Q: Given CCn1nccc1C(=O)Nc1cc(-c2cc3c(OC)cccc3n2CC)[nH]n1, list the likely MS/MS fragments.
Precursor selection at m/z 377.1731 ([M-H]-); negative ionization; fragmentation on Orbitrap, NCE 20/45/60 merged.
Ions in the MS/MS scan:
237.0400 9
238.0478 76
251.0556 22 C13H7N4O2-
253.0712 7 C13H9N4O2-
266.0790 93 C14H10N4O2-
281.1024 41 C15H13N4O2-
362.1474 15 C19H18N6O2-
377.1707 100 C20H21N6O2-
